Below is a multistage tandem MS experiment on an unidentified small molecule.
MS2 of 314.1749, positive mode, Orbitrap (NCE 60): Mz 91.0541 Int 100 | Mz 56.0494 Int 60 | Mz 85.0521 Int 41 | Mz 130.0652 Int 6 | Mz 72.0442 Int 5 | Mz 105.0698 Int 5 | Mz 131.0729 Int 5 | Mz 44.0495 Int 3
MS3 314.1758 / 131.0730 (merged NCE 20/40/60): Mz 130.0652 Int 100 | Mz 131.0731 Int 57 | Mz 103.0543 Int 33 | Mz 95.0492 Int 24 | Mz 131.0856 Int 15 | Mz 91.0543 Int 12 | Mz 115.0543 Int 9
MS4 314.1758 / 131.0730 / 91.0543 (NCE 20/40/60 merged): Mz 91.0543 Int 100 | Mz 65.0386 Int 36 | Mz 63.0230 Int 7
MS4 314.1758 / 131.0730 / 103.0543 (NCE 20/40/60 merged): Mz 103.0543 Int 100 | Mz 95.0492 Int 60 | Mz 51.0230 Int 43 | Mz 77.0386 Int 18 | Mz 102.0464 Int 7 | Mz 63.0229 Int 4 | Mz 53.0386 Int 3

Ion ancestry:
C19H24NO3+, minus C10H15O3 gives C9H9N+, minus C2H2N gives C7H7+
C19H24NO3+, minus C10H15O3 gives C9H9N+, minus CH2N gives C8H7+
1. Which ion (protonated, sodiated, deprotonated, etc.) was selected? [M+H]+
2. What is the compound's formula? C19H23NO3
3. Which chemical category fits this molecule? Phenol ethers
4. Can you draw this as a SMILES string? CCOc1ccccc1OC(c1ccccc1)C1CNCCO1
5. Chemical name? Reboxetine
